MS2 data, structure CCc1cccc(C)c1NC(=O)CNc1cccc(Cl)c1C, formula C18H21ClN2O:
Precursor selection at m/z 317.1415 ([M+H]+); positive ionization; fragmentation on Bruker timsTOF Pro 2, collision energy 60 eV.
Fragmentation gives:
| m/z | rel. int. | ion |
|---|---|---|
| 125.0157 | 100 | C7H6Cl+ |
| 154.0424 | 96 | C8H9ClN+ |
| 91.0546 | 64 | C7H7+ |
| 89.0388 | 35 | C7H5+ |
| 118.0653 | 34 | C8H8N+ |
| 119.0729 | 24 | C8H9N+ |
| 117.0576 | 17 | C8H7N+ |
| 99.0000 | 14 |  |
| 136.1126 | 7 | C9H14N+ |
| 119.0859 | 6 | C9H11+ |
| 117.0702 | 6 | C9H9+ |
| 108.0812 | 5 | C7H10N+ |
| 116.0502 | 4 | C8H6N+ |
Ion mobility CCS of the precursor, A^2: 176.9
